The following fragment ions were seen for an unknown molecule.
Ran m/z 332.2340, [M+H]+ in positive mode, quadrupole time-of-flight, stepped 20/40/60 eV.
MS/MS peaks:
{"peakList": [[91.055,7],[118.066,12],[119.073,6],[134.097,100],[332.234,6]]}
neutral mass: 331.2260
precursor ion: C19H30N3O2+
formula: C19H29N3O2
rdbe: 7
smiles: CN(C)c1ccccc1CN1CCCCC1C(=O)N1CCOCC1
